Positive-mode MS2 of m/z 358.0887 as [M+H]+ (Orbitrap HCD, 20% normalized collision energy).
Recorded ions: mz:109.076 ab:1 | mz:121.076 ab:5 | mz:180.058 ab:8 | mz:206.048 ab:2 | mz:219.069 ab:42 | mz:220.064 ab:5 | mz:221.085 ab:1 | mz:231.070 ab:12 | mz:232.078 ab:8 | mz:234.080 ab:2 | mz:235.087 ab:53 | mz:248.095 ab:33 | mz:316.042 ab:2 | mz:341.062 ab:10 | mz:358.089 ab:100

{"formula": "C17H16ClN5S", "groups": "aniline nitrogen; nitrile; benzene ring; pyrazole; thiazole; aryl chloride", "smiles": "CC(C)c1c(NCc2nc(C#N)cs2)cnn1-c1ccccc1Cl"}
